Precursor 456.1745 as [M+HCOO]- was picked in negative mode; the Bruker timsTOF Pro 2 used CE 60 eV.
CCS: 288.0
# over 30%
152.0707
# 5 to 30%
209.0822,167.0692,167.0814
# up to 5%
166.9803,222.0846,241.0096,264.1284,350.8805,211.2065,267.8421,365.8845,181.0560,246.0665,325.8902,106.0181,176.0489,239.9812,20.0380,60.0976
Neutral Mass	411.1770
Formula	C20H24F3N3O3
Groups	urea, benzene ring, trifluoromethyl
Smiles	CC(C)(CNC(=O)Nc1cc(C2CCOCC2)on1)c1ccc(C(F)(F)F)cc1
